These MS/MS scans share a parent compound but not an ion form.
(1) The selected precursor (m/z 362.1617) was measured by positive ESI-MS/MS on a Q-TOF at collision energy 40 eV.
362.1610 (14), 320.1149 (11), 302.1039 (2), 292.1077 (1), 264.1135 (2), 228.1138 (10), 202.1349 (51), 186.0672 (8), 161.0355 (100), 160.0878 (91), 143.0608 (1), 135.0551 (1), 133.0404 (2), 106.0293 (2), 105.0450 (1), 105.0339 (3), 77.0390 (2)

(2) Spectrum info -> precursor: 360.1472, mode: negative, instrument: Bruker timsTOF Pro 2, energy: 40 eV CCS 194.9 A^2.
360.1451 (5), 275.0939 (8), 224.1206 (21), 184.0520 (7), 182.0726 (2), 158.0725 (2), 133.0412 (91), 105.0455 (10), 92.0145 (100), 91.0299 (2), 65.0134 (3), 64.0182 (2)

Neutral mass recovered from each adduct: 361.1544 from 362.1617 as [M+H]+; 361.1545 from 360.1472 as [M-H]-.
1. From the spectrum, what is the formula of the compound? C20H19N5O2
2. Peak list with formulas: from the [M+H]+ precursor, 320.1149 C17H14N5O2+; 228.1138 C13H14N3O+; 202.1349 C12H16N3+; 161.0355 C8H5N2O2+; 160.0878 C9H10N3+
3. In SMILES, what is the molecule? CCCn1ccnc1-c1cccc(NC(=O)c2cc(-c3ccco3)[nH]n2)c1
